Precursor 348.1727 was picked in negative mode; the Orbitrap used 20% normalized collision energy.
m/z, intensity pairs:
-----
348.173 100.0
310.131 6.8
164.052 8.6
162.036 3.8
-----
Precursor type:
[M-H]-
Assign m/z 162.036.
C9H5FNO-
Which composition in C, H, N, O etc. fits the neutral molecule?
C18H24FN3O3
Double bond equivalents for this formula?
8
Structural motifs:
amide; lactam; tertiary amine; benzene ring; morpholine; aryl fluoride
Please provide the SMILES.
CC1(C)CN(CCNC(=O)C2CC(=O)Nc3cc(F)ccc32)CCO1
